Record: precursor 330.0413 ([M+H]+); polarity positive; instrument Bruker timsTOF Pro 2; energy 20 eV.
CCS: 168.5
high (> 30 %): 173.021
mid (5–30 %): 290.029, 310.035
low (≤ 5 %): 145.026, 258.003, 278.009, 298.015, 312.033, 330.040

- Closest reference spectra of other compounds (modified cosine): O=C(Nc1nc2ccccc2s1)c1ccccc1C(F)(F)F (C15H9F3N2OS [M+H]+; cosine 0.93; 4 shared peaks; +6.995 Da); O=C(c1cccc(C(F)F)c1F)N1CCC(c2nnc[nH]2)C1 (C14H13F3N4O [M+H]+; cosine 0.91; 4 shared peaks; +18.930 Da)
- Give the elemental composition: C14H10F3NO3S
- Compound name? methyl 5-[2-(trifluoromethyl)benzamido]thiophene-3-carboxylate
- Identify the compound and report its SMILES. O(C)C(=O)c1csc(NC(=O)c2ccccc2C(F)(F)F)c1
